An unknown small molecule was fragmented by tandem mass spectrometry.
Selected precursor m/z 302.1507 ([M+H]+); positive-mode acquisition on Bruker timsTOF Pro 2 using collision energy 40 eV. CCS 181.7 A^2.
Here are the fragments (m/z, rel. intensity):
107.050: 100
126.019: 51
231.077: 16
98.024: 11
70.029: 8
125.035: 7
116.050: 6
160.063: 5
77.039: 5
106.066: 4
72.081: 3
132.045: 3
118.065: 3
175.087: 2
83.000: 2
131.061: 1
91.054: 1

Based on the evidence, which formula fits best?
C16H19N3O3
SMILES:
COc1cc(C(=O)Nc2ccc(CN3CCCC3)cc2)on1
Identity:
3-methoxy-N-{4-[(pyrrolidin-1-yl)methyl]phenyl}-1,2-oxazole-5-carboxamide
